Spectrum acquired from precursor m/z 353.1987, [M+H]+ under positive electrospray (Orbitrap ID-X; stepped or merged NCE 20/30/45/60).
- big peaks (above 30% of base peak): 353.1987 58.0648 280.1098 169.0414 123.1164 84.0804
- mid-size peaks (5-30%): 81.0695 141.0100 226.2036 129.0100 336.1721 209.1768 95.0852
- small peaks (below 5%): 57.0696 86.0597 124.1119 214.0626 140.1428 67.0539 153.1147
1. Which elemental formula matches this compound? C19H29ClN2O2
2. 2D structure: CC1(C)CC(NC(=O)C(C)(C)Oc2ccc(Cl)cc2)CC(C)(C)N1
